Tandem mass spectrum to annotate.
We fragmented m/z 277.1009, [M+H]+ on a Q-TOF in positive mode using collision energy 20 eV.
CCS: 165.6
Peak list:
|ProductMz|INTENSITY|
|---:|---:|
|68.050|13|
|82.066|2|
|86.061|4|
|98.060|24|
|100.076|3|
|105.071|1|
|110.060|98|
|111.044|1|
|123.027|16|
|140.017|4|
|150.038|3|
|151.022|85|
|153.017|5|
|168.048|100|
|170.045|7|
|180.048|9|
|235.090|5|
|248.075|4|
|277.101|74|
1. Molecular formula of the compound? C14H16N2O2S
2. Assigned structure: Cc1noc(C)c1CNC(=O)c1sccc1C1CC1
